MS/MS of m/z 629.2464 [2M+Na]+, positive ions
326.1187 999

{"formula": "C14H19F2NO4", "instrument": "Bruker timsTOF Pro 2", "collision_energy": "20 eV", "ccs": "241.7"}
